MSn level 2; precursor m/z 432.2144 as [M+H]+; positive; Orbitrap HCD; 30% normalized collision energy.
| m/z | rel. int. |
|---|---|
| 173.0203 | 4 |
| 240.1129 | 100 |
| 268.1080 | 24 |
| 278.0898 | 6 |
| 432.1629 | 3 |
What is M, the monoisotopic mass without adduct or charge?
431.2070
Fragment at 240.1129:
C14H14N3O+
Give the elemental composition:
C23H25N7O2
Groups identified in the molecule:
amide, aniline nitrogen, benzene ring, indole, piperazine, pyrimidine
Title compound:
3-METHYL-5-{1-OXO-1-[4-(PYRIMIDIN-2-YL)PIPERAZIN-1-YL]BUTAN-2-YL}-3H,4H,5H-PYRIDAZINO[4,5-B]INDOL-4-ONE
Putative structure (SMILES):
CCC(C(=O)N1CCN(c2ncccn2)CC1)n1c2ccccc2c2cnn(C)c(=O)c21
